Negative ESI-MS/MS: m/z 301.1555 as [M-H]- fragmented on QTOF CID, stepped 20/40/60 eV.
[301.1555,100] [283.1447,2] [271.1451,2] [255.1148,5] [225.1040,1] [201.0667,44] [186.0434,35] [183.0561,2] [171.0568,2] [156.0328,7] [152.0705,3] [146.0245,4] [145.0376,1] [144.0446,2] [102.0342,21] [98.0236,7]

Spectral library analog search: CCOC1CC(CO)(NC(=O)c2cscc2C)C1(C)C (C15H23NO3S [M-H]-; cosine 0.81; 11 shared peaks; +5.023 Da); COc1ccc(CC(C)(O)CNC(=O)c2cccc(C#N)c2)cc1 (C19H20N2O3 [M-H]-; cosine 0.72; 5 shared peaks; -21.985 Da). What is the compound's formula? C17H22N2O3. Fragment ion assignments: 201.0667 C11H9N2O2-, 186.0434 C10H6N2O2-, 156.0328 C9H4N2O-, 102.0342 C7H4N-, 98.0236 C4H4NO2-. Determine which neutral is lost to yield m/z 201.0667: C6H12O. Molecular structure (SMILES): CCOC1CC(CO)(NC(=O)c2cccc(C#N)c2)C1(C)C.
